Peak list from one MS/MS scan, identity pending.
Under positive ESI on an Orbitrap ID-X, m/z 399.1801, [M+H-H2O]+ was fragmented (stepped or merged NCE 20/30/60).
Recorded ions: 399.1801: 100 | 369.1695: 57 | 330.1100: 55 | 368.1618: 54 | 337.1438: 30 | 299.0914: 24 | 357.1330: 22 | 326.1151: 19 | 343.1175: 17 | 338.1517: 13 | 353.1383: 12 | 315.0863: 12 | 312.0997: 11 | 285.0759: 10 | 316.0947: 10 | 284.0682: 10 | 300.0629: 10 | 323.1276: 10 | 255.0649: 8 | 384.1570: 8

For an [M+H-H2O]+ ion, the uncharged species has mass 399.1801 + 17.0033 = 416.1834 Da.
Candidates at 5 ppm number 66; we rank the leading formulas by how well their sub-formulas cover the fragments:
C11H29ClN10O3S +0.1 ppm, 100%
C21H30F2O4S +0.2 ppm, 100%
C23H28O7 -0.3 ppm, 100%
C16H28N6O5S -1.9 ppm, 98%
C15H32N2O9S +1.3 ppm, 95%
Equal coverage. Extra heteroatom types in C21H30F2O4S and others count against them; C23H28O7 stands (-0.3 ppm, RDBE 10).
MS2 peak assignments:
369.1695 C22H25O5+, loss of formaldehyde (CH2O)
368.1618 C22H24O5+, loss of CH3O
357.1330 C20H21O6+, loss of C3H6
337.1438 C21H21O4+, loss of C2H6O2
330.1100 C18H18O6+, loss of C5H9
326.1151 C19H18O5+, loss of C4H9O
299.0914 C17H15O5+, loss of C6H12O
To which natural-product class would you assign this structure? Shikimates and Phenylpropanoids > Lignans > Dibenzocyclooctadienes lignans
Genus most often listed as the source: Schisandra
Structure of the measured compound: Gomisin O, C23H28O7, COc1cc2c(c(OC)c1OC)-c1c(cc3c(c1OC)OCO3)CC(C)C(C)C2O.
